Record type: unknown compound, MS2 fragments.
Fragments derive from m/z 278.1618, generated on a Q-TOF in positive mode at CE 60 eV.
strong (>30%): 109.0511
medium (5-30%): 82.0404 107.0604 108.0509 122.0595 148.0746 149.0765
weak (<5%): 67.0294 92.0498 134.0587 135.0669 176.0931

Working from [M+H]+: M = 278.1618 - 1.0073 = 277.1545 Da.
We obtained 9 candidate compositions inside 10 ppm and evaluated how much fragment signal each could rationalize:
C10H20FN5O3 -1.8 ppm, 13%
C13H19N5O2 +2.3 ppm, 95%
C11H24N3O3P -3.6 ppm, 68%
C12H24ClN3O2 -4.3 ppm, 62%
C12H23NO6 +7.2 ppm, 65%
Top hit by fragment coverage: C13H19N5O2 [+2.3 ppm, RDBE 7]
Fragment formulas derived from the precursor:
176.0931 C8H10N5+, loss of C5H10O2
135.0669 C6H7N4+, loss of C7H13NO2
92.0498 C6H6N+, loss of C7H14N4O2
Each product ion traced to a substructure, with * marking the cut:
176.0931 *CCN(*)c1cc(C)nc2ncnn12
135.0669 *c1cc(C)nc2ncnn12
Structure: COCCC1COCCN1c1cc(C)nc2ncnn12 (C13H19N5O2).
